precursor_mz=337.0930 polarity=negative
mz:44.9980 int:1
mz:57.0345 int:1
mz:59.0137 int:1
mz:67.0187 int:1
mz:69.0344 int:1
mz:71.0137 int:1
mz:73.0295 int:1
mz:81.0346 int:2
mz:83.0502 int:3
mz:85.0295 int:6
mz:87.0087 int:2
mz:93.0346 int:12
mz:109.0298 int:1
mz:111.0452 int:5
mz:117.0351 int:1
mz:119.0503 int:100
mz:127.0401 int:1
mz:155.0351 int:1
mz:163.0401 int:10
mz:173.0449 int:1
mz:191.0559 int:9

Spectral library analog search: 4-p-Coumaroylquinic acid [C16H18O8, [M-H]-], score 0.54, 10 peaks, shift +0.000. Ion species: [M-H]-. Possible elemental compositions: C16H18O8 (+0.3 ppm), C18H15FN4S (+0.4 ppm), C13H19FO9 (-3.1 ppm); 43 CHNOPSFCl formulas within 5 ppm. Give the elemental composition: C16H18O8. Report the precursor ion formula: C16H17O8-. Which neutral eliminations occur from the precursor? C9H6O2 (a coumaroyl unit) to 191.0559. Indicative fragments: 191.0559 = quinate, 163.0401 = coumarate. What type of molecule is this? Organic oxygen compounds > Organooxygen compounds > Alcohols and polyols. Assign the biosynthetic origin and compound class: Shikimates and Phenylpropanoids / Phenylpropanoids (C6-C3). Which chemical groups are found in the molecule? carboxylic acid, ester, phenol, alcohol, benzene ring. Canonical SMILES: O=C(C=Cc1ccc(O)cc1)OC1CC(O)(C(=O)O)CC(O)C1O. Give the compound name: 3-p-coumaroylquinic acid. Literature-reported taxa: Prunus avium, Hypericum perforatum, Prunus domestica, among others. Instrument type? Orbitrap ID-X. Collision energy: NCE 60.
